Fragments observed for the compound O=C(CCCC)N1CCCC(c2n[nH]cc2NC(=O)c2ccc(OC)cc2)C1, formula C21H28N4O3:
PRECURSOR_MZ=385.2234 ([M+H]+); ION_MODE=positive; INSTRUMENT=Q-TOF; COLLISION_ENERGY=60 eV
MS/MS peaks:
MZ 77.039 INT 0.19 C6H5+; MZ 92.026 INT 0.10; MZ 107.050 INT 0.18 C7H7O+; MZ 121.067 INT 0.02; MZ 135.045 INT 1.00 C8H7O2+
Ion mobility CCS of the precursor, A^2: 196.2
